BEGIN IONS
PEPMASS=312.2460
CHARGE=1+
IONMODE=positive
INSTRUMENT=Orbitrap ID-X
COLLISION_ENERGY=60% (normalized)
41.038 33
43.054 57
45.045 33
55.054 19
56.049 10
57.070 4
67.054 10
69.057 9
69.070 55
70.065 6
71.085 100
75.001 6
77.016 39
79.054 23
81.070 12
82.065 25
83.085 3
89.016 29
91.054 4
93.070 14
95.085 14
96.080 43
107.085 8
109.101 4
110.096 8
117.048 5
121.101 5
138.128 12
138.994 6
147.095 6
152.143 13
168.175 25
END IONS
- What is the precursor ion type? [M+H]+
- Annotate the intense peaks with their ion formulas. 96.080 C6H10N+, 71.085 C5H11+, 69.070 C5H9+, 45.045 CH5N2+, 43.054 C3H7+
- Interpret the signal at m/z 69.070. C5H9+
- Neutral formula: C17H33N3S
- What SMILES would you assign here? C1(C(C)(C)CC)CCC2(CC1)N=C(S)N(CCC(C)C)N2
